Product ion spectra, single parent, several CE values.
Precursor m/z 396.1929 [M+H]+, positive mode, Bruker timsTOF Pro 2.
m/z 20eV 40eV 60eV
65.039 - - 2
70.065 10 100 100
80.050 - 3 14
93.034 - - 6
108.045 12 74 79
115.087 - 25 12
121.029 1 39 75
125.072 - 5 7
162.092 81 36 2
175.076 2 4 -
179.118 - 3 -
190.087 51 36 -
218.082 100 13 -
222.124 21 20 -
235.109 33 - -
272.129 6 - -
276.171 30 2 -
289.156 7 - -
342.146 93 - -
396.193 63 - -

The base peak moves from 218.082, C12H12NO3+, at the lowest energy to 70.065, C4H8N+, at the highest.
Formula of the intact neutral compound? C22H25N3O4
Inferred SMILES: O=C(NCc1ccc(OCC2CC2)nc1)C1CCCN1C(=O)c1ccccc1O
